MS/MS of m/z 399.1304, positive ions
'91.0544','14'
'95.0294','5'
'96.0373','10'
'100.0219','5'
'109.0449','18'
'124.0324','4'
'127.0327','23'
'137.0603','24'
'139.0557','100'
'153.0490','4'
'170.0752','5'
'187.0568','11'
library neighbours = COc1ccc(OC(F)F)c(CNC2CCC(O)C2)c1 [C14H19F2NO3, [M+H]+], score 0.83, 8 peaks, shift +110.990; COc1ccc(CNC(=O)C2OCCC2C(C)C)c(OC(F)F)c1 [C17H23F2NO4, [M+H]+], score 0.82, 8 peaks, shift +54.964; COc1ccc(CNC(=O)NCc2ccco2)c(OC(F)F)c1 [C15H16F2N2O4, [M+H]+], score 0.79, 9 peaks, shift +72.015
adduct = [M+H]+
candidate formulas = C9H22ClF3N8O2S (+1.1 ppm), C17H20F2N4O3S (+1.8 ppm), C15H19F5N4OS (+7.9 ppm); 170 CHNOPSFCl formulas within 10 ppm
formula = C17H20F2N4O3S
smiles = COc1ccc(CNC(=O)N2CCN(c3nccs3)CC2)c(OC(F)F)c1
name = N-{[2-(difluoromethoxy)-4-methoxyphenyl]methyl}-4-(1,3-thiazol-2-yl)piperazine-1-carboxamide
instrument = Bruker timsTOF Pro 2
collision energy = 60 eV
ccs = 180.2
